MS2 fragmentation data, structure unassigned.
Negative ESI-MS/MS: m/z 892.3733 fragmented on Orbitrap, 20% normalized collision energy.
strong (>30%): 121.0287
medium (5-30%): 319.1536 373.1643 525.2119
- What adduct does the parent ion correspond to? [M+HCOO]-
- Calculate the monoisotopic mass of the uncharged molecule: 847.3779
- Calculated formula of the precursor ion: C47H58NO16-
- Which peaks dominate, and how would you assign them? 525.2119 C29H33O9-, 319.1536 C18H23O5-, 121.0287 C7H5O2-
- Any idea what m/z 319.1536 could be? C18H23O5-
- Going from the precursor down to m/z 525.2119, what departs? C18H25NO7
- What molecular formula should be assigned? C46H57NO14
- how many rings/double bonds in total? 19
- Class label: Prenol lipids
- What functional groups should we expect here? ester, amide, ketone, alcohol, benzene ring
- Structure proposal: C(CCCC)C(=O)NC(c1ccccc1)C(O)C(=O)OC1CC2(O)C(OC(=O)c3ccccc3)C3C4(OC(C)=O)COC4CC(O)C3(C)C(=O)C(OC(C)=O)C(=C1C)C2(C)C
- Putative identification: Taxol C
